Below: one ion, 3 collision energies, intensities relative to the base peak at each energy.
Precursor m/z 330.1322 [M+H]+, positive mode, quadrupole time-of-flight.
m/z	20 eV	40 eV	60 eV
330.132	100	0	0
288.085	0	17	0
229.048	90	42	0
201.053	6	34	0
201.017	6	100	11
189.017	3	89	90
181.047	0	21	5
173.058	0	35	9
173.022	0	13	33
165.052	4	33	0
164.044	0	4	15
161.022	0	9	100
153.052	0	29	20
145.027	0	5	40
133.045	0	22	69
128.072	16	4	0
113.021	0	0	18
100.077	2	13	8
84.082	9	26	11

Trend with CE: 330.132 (C16H19F3NO3+) dominant early, 161.022 (C7H4F3O+) dominant late.
1. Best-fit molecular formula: C16H18F3NO3
2. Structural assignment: C=CCOc1ccc(C(F)(F)F)cc1C(=O)N1CCC(O)CC1
3. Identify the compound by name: 1-[2-(prop-2-en-1-yloxy)-5-(trifluoromethyl)benzoyl]piperidin-4-ol
